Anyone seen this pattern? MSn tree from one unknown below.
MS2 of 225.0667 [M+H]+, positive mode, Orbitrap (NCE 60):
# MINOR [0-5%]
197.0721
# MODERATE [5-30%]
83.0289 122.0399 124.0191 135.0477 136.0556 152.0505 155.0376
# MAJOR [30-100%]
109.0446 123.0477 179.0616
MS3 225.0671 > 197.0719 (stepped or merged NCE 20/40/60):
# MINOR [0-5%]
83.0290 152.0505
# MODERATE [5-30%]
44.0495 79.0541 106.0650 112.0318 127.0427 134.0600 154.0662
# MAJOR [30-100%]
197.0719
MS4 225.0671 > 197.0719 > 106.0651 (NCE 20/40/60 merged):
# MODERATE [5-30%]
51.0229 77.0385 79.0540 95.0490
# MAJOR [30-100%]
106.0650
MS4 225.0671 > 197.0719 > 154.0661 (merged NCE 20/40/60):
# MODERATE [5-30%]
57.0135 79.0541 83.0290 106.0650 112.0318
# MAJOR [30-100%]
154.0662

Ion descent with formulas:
C10H10FN2O3+ -(CO)-> C9H10FN2O2+ -(C2H2FNO2)-> C7H8N+
C10H10FN2O3+ -(CO)-> C9H10FN2O2+ -(CHNO)-> C8H9FNO+
Provide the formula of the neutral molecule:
C10H9FN2O3
Canonical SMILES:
O=C(O)c1cc(N2CCNC2=O)ccc1F
